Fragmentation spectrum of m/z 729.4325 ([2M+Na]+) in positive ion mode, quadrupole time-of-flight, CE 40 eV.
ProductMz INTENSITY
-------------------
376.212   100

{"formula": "C20H27N5O", "precursor_ion": "C40H54N10NaO2+", "fragments": "376.212 C20H27N5NaO+"}
